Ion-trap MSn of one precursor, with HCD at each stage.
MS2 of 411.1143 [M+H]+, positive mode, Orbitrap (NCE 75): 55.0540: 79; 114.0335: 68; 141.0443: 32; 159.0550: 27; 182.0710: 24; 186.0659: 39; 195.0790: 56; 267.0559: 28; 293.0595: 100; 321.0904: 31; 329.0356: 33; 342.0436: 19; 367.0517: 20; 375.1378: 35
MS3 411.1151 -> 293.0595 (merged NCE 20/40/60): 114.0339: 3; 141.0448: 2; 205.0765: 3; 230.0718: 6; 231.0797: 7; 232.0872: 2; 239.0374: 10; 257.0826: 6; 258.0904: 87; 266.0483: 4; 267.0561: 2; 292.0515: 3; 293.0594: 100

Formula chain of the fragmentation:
C22H21Cl2N4+ -(C6H11Cl)-> C16H10ClN4+
1. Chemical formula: C22H20Cl2N4
2. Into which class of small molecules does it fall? Quinolines and derivatives / Imidazoquinolines
3. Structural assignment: N(c1ccc(Cl)c(Cl)c1)c1nc2ccccc2c2nc(C3CCCCC3)[nH]c12
